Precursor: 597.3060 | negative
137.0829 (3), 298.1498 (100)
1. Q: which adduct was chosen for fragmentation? [2M-H]-
2. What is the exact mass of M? 299.1558
3. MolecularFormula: C13H19F2N5O
4. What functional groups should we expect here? urea
5. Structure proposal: C1CC(NC(=O)NCc2nc(C3CC3)n[nH]2)CCC1(F)F
6. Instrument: Bruker timsTOF Pro 2
7. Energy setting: 20 eV
8. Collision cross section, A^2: 234.7
